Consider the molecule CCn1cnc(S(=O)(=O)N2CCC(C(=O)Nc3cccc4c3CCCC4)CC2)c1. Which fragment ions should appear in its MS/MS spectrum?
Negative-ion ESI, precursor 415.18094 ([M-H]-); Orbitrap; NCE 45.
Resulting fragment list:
146.00195 5
146.09666 9
159.02246 14
174.03332 100
240.13901 6
242.09607 3
415.18079 3
